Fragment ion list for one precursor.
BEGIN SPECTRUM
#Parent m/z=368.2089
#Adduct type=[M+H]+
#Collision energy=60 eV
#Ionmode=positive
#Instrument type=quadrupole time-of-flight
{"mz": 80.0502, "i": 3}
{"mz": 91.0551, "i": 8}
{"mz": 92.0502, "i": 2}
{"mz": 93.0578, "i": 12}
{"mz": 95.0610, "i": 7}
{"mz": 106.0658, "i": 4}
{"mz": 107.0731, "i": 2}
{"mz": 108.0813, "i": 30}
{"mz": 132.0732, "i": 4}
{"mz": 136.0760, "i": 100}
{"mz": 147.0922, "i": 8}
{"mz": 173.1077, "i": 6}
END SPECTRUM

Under [M+H]+, neutral M equals 368.2089 - 1.0073 = 367.2016 Da.
Mass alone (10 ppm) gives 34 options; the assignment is C20H25N5O2, error +2.2 ppm, RDBE 11.
Key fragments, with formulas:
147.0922 C9H11N2+, loss of C11H15N3O2
136.0760 C8H10NO+, loss of C12H16N4O
108.0813 C7H10N+, loss of C13H16N4O2
93.0578 C6H7N+, loss of C14H19N4O2
91.0551 C7H7+, loss of C13H19N5O2
Formula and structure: C20H25N5O2; Cc1cc(C)c(CNC(=O)N2C3C=C(c4ccnn4C)CC2CC3)c(=O)[nH]1
